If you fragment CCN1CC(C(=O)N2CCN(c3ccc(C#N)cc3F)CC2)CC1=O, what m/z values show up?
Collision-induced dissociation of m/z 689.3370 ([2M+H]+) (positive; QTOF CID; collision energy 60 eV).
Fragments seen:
84.0433 4 C4H6NO+
112.0758 30 C6H10NO+
206.1089 39 C11H13FN3+
260.1196 8 C14H15FN3O+
288.1141 100 C15H15FN3O2+
